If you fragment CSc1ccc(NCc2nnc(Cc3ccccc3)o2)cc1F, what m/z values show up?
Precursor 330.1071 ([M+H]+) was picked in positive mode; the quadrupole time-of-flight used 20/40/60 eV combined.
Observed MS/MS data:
strong (>30%): 155.0205 161.0715 170.0442
medium (5-30%): 91.0550 154.0128
weak (<5%): 116.0502 122.0406 123.0481 127.0016 133.0765 142.0252 330.1077
